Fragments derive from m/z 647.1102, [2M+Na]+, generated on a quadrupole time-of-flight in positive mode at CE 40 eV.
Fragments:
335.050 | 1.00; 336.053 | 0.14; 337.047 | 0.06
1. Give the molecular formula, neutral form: C13H16N2O3S2
